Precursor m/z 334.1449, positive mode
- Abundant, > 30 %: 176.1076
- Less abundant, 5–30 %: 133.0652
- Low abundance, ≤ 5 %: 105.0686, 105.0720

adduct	[M+Na]+
formula	C16H25NO3S
fragments	176.1076 C11H14NO+, 133.0652 C9H9O+
smiles	Cc1cccc(C(=O)N(CCS(C)(=O)=O)C(C)(C)C)c1C
instrument	Bruker timsTOF Pro 2
collision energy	40 eV
ccs	179.0
